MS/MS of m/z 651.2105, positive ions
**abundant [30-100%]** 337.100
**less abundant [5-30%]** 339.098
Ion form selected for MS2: [2M+Na]+
Anyone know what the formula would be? C14H19FN2O3S
Instrument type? Bruker timsTOF Pro 2
Energy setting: 20 eV
CCS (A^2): 247.2
